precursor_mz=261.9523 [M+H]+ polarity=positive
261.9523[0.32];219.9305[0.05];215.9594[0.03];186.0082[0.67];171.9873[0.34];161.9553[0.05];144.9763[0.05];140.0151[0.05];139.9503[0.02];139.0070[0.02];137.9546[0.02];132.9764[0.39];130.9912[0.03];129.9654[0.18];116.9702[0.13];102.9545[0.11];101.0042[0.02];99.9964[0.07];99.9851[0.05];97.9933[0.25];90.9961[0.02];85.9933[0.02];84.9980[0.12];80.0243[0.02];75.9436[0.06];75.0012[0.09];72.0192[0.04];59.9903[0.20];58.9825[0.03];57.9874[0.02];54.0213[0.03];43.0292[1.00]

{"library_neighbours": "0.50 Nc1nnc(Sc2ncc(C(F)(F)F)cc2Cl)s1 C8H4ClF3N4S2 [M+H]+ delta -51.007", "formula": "C5H3N5O2S3", "smiles": "Nc1nnc(Sc2ncc([N+](=O)[O-])s2)s1", "instrument": "Orbitrap ID-X", "collision_energy": "30% (normalized)"}
